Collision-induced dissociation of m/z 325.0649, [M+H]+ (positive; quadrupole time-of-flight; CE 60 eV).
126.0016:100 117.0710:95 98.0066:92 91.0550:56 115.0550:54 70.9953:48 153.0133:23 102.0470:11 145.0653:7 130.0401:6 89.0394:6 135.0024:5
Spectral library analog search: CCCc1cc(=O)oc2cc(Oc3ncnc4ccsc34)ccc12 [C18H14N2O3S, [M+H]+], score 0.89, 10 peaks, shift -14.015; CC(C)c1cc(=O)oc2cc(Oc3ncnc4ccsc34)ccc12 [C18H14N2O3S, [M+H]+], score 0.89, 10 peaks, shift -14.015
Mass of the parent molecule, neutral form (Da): 324.0569
Possible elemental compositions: C10H18ClN4O2PS (-0.1 ppm), C11H18Cl2N4OS (-0.7 ppm), C17H12N2O3S (+2.3 ppm), C13H11F2N4O2P (-3.5 ppm), C20H8F4 (+4.4 ppm); 95 CHNOPSFCl formulas within 10 ppm
Composition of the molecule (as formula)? C17H12N2O3S
Key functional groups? benzene ring, thiophene, pyrimidine
SMILES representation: CCc1cc(=O)oc2cc(Oc3ncnc4ccsc34)ccc12
State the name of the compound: 4-ethyl-7-{thieno[3,2-d]pyrimidin-4-yloxy}-2H-chromen-2-one
